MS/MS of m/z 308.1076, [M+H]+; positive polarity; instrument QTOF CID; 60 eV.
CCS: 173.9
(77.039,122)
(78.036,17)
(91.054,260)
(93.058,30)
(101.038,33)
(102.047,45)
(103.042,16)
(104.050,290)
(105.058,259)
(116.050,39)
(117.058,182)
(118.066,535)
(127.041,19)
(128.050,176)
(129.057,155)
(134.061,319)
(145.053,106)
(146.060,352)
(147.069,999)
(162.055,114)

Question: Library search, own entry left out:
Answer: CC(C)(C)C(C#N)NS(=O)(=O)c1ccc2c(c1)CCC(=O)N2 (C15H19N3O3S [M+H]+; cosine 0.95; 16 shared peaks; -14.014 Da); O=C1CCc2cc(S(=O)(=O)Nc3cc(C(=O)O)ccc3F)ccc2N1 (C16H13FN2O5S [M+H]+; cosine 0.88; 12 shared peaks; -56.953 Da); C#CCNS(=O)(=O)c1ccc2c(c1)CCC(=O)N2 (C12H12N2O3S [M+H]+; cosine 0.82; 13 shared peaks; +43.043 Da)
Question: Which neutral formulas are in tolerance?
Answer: C9H20F2NO6P (+2.3 ppm), C14H17N3O3S (+4.1 ppm), C15H10FN7 (+7.0 ppm), C9H21ClF2N3O2P (-8.1 ppm), C11H13N7O4 (-8.4 ppm); 50 CHNOPSFCl formulas within 10 ppm
Question: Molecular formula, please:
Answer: C14H17N3O3S
Question: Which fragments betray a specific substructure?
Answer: 91.054 = benzyl/tropylium, 77.039 = phenyl
Question: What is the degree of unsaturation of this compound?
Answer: 8
Question: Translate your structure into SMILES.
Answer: CC(C)N(CC#N)S(=O)(=O)c1ccc2c(c1)CCC(=O)N2
